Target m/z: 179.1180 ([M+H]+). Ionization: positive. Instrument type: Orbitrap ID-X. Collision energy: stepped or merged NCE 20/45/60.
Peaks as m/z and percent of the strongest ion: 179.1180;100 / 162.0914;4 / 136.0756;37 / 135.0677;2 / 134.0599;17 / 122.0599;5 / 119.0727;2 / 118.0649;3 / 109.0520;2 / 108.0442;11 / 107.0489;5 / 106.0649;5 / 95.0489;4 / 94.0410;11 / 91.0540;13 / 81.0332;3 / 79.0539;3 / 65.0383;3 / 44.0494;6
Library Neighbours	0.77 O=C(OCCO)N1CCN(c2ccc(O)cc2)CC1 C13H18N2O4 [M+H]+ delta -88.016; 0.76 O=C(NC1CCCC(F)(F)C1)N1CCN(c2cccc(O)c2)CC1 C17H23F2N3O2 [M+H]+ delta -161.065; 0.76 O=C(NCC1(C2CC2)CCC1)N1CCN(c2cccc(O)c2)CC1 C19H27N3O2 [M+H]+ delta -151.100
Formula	C10H14N2O
Fragments	136.0756 C8H10NO+; 134.0599 C8H8NO+; 108.0442 C6H6NO+; 94.0410 C6H6O+; 44.0494 C2H6N+
Smiles	Oc1ccc(N2CCNCC2)cc1
Name	1-(4-Hydroxyphenyl)piperazine
